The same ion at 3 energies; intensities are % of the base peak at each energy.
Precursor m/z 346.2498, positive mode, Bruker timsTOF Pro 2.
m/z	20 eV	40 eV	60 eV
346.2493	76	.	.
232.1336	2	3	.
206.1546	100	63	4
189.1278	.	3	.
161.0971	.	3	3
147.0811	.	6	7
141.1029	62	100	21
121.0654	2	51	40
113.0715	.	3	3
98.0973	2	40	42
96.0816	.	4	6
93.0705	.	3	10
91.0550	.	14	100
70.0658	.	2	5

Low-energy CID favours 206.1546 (C13H20NO+), whereas high-energy CID favours 91.0550 (C7H7+).
{"adduct": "[M+H]+", "fragments": "206.1546 C13H20NO+; 141.1029 C7H13N2O+; 121.0654 C8H9O+; 98.0973 C6H12N+; 91.0550 C7H7+", "formula": "C20H31N3O2", "smiles": "COc1ccccc1CC1CCN(C(=O)NC2CCN(C)CC2)CC1"}
